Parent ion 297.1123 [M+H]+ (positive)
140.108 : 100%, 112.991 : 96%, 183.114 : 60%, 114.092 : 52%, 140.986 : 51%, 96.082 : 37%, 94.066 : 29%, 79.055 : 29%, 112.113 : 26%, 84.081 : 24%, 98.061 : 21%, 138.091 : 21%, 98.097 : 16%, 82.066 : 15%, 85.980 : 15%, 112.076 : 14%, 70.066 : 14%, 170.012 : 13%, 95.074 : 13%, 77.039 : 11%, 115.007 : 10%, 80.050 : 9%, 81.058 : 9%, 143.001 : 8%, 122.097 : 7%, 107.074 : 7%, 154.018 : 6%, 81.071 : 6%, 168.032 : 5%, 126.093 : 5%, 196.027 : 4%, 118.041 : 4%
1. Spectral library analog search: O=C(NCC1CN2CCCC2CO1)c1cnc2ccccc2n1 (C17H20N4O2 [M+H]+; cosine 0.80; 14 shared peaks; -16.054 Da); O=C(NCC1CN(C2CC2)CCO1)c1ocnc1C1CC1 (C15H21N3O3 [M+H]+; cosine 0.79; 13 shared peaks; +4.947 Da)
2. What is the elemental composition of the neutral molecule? C13H17ClN4O2
3. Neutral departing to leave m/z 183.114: C4H3ClN2
4. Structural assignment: O=C(NCC1CN(C2CC2)CCO1)c1ncncc1Cl
5. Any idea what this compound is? 5-chloro-N-[(4-cyclopropylmorpholin-2-yl)methyl]pyrimidine-4-carboxamide
6. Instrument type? Bruker timsTOF Pro 2
7. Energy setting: 40 eV
8. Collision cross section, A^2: 171.1
